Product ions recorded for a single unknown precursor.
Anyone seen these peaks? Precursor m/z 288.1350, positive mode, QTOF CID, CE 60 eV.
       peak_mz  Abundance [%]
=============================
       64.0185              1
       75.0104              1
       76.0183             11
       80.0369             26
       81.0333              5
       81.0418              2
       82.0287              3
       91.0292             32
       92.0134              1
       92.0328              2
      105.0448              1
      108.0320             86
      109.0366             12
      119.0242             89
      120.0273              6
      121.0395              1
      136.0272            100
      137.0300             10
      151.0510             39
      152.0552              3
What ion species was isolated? [M+H]+. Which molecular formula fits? C15H17N3O3. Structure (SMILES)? COc1ccc(NC(=O)N(Cc2ccco2)C2CC2)cn1.
